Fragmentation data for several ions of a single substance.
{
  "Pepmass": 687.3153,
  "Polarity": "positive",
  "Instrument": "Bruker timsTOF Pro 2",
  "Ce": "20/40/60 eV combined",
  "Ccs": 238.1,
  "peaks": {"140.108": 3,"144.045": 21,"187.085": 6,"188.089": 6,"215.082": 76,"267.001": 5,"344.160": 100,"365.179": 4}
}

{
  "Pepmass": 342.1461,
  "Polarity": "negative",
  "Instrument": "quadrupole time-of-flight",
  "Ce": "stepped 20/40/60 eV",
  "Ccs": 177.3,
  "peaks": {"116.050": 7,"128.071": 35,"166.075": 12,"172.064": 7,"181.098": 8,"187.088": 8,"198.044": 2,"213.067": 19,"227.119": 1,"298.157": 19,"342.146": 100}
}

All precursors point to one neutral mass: 343.1540 from 687.3153 as [2M+H]+; 343.1534 from 342.1461 as [M-H]-.
- Elemental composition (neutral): C18H21N3O4
- Fragmentation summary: from the [M-H]- precursor, 298.157 C17H20N3O2-; 213.067 C12H9N2O2-; 187.088 C11H11N2O-; 166.075 C8H10N2O2-; 128.071 C6H10NO2-
- Inferred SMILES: CN(CC(=O)N1CCCC(C(=O)O)C1)C(=O)c1cccc(CC#N)c1
